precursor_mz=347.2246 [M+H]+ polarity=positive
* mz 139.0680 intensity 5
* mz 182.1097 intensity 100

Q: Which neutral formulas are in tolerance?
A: C19H27FN4O (+1.3 ppm), C16H28F2N4O2 (-2.0 ppm), C19H35FS2 (+2.6 ppm), C14H27F5N4 (+5.0 ppm), C16H31FN4OS (-8.5 ppm); 23 CHNOPSFCl formulas within 10 ppm
Q: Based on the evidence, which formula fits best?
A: C19H27FN4O
Q: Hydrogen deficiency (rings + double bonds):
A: 8
Q: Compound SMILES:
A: O=C(NC1CCCC(C2CC2)C1)N1CCN(c2ccc(F)cn2)CC1
Q: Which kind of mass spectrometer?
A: Bruker timsTOF Pro 2
Q: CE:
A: 20 eV
Q: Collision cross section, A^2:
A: 180.8
